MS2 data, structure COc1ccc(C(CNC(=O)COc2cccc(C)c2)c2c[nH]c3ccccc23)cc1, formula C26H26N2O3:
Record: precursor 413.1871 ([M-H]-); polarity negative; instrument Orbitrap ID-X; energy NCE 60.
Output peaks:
strong (>30%): 106.065 [C7H8N-] 220.075 [C15H10NO-]
medium (5-30%): 107.049 [C7H7O-]
